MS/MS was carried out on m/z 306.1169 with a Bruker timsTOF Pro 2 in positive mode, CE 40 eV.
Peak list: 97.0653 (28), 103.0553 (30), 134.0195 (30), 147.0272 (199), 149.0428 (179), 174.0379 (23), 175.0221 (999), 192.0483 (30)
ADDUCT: [M+H]+
NEUTRAL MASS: 305.1086
PRECURSOR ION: C16H20NO3S+
FRAGMENTS: 192.0483 C10H10NOS+, 175.0221 C10H7OS+, 149.0428 C9H9S+, 147.0272 C9H7S+, 134.0195 C8H6S+
FORMULA: C16H19NO3S
RDBE: 8
GROUPS: amide; alcohol; benzene ring; thiophene
SMILES: Cc1ccc2sc(C(=O)NC3(CCO)CCOC3)cc2c1
